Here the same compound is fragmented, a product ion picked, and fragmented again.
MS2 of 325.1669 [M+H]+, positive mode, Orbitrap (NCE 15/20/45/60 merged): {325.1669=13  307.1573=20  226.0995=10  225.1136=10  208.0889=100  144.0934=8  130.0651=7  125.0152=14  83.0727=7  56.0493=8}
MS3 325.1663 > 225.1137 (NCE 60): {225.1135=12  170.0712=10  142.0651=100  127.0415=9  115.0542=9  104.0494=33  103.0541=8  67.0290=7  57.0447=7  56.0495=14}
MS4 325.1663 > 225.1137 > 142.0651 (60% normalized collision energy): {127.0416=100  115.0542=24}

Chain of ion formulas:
C17H26ClN2O2+ -(C5H8O2)-> C12H18ClN2+
Question: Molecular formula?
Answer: C17H25ClN2O2
Question: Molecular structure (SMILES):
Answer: CC(C)CNC(=O)N1CCC(C(O)c2ccc(Cl)cc2)CC1
